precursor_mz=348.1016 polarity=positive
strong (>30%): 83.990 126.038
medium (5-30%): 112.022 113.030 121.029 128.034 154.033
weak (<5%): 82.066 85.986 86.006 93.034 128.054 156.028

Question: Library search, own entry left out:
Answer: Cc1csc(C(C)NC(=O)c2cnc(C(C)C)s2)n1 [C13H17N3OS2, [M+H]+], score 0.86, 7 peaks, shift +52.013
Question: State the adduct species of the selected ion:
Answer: [M+H]+
Question: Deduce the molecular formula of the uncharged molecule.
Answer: C16H17N3O4S
Question: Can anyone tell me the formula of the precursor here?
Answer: C16H18N3O4S+
Question: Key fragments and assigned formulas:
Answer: 126.038 C6H8NS+, 113.030 C5H7NS+, 83.990 C3H2NS+
Question: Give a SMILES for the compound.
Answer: CC(C)c1ncc(C(=O)Nc2ccc(C(=O)NCC(=O)O)cc2)s1
Question: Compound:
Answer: 2-({4-[2-(propan-2-yl)-1,3-thiazole-5-amido]phenyl}formamido)acetic acid
Question: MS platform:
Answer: Bruker timsTOF Pro 2
Question: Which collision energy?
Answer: 60 eV
Question: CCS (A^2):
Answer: 187.4
